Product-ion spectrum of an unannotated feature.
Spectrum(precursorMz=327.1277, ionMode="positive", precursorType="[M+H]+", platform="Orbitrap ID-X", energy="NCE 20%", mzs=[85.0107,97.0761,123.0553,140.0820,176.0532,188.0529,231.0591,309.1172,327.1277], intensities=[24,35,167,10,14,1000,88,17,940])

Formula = C17H18N4OS
Rdbe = 11
Smiles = Cc1cc(C(=O)NCCc2csc(-c3ccccc3)n2)n(C)n1
